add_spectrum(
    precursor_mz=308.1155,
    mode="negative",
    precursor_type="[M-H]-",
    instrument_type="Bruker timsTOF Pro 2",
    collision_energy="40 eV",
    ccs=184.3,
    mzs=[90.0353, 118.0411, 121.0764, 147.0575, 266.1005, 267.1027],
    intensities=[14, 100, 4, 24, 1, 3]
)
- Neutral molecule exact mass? 309.1226
- Elemental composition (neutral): C16H15N5O2
- Calculated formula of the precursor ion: C16H14N5O2-
- Assigned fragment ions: 147.0575 C8H7N2O-, 121.0764 C7H9N2-, 118.0411 C6H4N3-
- Functional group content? amide, benzene ring, pyrazole
- Structural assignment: CC(=O)Nc1ccc(C)cc1NC(=O)c1cnn2ncccc12
